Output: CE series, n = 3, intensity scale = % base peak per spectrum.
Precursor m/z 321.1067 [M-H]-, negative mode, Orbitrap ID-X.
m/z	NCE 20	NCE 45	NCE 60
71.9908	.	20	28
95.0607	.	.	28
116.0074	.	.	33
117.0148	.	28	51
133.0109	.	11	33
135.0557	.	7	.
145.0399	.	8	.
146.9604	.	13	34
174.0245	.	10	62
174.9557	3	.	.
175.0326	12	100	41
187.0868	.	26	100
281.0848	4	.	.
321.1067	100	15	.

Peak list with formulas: 175.0326 C9H7N2S-, 174.0245 C9H6N2S-. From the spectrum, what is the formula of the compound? C19H18N2OS. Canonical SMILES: CCC(C(=O)Nc1nc(-c2ccccc2)cs1)c1ccccc1. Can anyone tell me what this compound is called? 2-phenyl-N-(4-phenyl-1,3-thiazol-2-yl)butanamide.
